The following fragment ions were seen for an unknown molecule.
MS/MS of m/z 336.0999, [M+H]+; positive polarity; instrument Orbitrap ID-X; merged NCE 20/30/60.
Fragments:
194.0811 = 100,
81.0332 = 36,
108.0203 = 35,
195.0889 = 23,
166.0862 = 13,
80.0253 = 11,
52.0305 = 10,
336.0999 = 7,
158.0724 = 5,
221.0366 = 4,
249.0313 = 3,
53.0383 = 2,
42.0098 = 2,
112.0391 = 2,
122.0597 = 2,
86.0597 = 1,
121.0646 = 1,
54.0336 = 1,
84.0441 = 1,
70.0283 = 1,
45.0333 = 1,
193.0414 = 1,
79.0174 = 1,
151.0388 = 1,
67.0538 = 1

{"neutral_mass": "335.0924", "precursor_ion": "C17H19ClNO4+", "fragments": "195.0889 C10H13NO3+; 194.0811 C10H12NO3+; 81.0332 C5H5O+", "formula": "C17H18ClNO4", "rdbe": "9", "groups": "amide; benzene ring; morpholine; furan; aryl chloride", "smiles": "Cc1cc(OCc2ccc(C(=O)N3CCOCC3)o2)ccc1Cl"}
